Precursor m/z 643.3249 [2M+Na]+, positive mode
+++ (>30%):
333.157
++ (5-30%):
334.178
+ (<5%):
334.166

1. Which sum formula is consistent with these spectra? C19H22N2O2
2. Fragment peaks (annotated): 333.157 C19H22N2NaO2+
3. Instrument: Bruker timsTOF Pro 2
4. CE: 40 eV
5. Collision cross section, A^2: 271.1
